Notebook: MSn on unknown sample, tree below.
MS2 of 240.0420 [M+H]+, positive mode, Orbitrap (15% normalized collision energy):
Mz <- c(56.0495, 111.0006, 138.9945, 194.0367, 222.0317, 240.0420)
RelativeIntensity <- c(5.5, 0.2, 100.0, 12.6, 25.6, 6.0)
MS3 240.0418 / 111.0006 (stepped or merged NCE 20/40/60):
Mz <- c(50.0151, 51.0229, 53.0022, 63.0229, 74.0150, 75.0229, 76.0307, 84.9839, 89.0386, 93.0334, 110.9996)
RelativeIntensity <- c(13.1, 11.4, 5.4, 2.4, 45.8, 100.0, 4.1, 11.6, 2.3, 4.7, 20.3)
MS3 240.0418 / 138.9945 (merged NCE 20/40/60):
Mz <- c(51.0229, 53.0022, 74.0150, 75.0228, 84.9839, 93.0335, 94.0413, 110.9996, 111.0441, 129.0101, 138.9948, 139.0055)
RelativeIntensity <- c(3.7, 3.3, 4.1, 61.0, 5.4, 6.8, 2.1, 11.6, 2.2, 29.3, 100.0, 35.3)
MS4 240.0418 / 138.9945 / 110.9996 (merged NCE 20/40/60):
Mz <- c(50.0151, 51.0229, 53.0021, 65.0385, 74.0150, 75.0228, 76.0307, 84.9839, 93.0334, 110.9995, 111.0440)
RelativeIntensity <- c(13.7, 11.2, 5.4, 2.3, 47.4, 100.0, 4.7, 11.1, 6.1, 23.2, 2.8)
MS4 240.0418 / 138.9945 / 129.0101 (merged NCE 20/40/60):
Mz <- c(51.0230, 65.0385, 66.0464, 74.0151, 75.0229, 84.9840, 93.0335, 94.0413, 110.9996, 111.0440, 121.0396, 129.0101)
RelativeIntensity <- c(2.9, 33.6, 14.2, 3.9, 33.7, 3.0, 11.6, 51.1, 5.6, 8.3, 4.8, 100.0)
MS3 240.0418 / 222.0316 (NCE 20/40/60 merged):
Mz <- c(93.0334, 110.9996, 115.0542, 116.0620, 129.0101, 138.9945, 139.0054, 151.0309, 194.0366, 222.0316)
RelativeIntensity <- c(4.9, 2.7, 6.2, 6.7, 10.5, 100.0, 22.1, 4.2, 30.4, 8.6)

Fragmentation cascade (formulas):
C11H11ClNO3+, minus C5H7NO3 gives C6H4Cl+
C11H11ClNO3+, minus C4H7NO2 gives C7H4ClO+, minus CO gives C6H4Cl+
C11H11ClNO3+, minus H2O gives C11H9ClNO2+
Identify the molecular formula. C11H10ClNO3
Which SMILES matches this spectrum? O=C(NC1(C(=O)O)CC1)c1ccccc1Cl
